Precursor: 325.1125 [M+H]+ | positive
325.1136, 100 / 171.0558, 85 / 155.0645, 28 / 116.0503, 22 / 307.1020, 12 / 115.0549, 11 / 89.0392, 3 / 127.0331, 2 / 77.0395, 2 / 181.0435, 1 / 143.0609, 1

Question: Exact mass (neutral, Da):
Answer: 324.1045
Question: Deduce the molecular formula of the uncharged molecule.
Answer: C17H16N4OS
Question: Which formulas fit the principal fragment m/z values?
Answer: 307.1020 C17H15N4S+, 171.0558 C10H7N2O+, 155.0645 C7H11N2S+
Question: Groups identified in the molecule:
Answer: amide; benzene ring; pyrazole; thiazole
Question: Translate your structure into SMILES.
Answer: c12nc(NC(=O)c3cc(-c4ccccc4)[nH]n3)sc1CCCC2
Question: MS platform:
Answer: Bruker timsTOF Pro 2
Question: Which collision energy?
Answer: 20/40/60 eV combined
Question: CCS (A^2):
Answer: 180.0
